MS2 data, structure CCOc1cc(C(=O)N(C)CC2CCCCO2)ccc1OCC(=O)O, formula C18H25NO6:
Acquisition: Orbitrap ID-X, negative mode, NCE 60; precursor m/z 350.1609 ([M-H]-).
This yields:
ABUNDANT, over 30%: [263.1162 [C14H17NO4-]; 264.1240 [C14H18NO4-]]
LESS ABUNDANT, 5 to 30%: [164.0349; 108.0212 [C6H4O2-]; 136.0161 [C7H4O3-]; 178.0504 [C9H8NO3-]]
LOW ABUNDANCE, up to 5%: [205.0741 [C11H11NO3-]; 165.0427]
